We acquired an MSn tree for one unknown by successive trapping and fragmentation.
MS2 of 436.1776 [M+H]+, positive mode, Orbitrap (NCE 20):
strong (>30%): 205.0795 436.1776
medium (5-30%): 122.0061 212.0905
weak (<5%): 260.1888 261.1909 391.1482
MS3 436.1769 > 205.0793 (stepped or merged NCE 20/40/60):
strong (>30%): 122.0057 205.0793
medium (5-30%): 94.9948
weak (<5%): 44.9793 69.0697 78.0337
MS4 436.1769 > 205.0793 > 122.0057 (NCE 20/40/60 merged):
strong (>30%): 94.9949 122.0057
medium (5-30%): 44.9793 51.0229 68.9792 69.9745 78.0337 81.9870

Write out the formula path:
C21H25F3N5S+ -(C10H12F3N3)-> C11H13N2S+ -(C5H9N)-> C6H4NS+
{"formula": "C21H24F3N5S", "smiles": "N#Cc1ccc(CN2CCC(N3CCN(c4cccc(C(F)(F)F)n4)CC3)CC2)s1"}
